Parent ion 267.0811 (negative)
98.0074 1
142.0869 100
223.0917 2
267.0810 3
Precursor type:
[M-H]-
Molecular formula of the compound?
C12H16N2O3S
Q: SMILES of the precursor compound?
n1cscc1CC(=O)N1CCCCC1CC(=O)O
Instrument:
Bruker timsTOF Pro 2
CE:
20 eV
Collision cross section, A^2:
162.5
